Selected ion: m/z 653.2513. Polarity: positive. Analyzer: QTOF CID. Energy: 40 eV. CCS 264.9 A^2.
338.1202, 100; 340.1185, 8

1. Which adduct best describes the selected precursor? [2M+Na]+
2. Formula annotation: C15H22FNO3S
